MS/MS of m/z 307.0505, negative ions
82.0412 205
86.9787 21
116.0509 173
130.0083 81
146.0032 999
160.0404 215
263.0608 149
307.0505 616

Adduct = [M-H]-
Formula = C12H12N4O4S
Smiles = Cn1nncc1S(=O)(=O)N1CCc2cc(C(=O)O)ccc21
Name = 1-[(1-methyl-1H-1,2,3-triazol-5-yl)sulfonyl]-2,3-dihydro-1H-indole-5-carboxylic acid
Instrument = Bruker timsTOF Pro 2
Collision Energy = stepped 20/40/60 eV
Ccs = 178.9
